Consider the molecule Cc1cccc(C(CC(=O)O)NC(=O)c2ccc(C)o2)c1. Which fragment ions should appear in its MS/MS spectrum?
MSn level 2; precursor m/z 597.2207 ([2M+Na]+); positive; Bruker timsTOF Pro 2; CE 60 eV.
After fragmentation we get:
strong (>30%): 109.029 [C6H5O2+] 121.065 [C8H9O+] 126.055 [C6H8NO2+] 133.100 134.108 144.046 [C9H6NO+] 148.037 [C6H7NNaO2+]
medium (5-30%): 145.067 [C10H9O+] 190.097
CCS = 249.7
